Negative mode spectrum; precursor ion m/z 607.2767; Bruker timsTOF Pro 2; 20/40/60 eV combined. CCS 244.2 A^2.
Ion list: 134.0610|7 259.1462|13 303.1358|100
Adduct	[2M-H]-
Formula	C16H20N2O4
Groups	carboxylic acid; amide; pyridine; piperidine
Name	2-[1-(6-cyclopropyl-2-oxo-1,2-dihydropyridine-4-carbonyl)piperidin-4-yl]acetic acid
Smiles	N1(C(=O)c2cc(C3CC3)[nH]c(=O)c2)CCC(CC(=O)O)CC1
